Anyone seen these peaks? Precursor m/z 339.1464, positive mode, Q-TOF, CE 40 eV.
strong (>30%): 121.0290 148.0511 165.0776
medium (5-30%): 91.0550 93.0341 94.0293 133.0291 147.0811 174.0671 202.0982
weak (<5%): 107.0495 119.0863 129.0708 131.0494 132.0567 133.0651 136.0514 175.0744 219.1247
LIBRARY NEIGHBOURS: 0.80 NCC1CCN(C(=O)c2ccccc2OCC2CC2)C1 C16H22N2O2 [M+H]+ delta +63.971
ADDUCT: [M+H]+
CANDIDATE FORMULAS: C11H23F4N2O3P (+2.6 ppm), C18H18N4O3 (+3.6 ppm), C12H23FN4O4S (-9.7 ppm); 51 CHNOPSFCl formulas within 10 ppm
FORMULA: C18H18N4O3
FRAGMENTS: 165.0776 C7H9N4O+, 148.0511 C7H6N3O+, 147.0811 C10H11O+, 136.0514 C6H6N3O+, 133.0291 C8H5O2+, 121.0290 C7H5O2+, 93.0341 C6H5O+, 91.0550 C7H7+
SMILES: O=C(NCc1nc(-c2ccco2)n[nH]1)c1ccccc1OCC1CC1
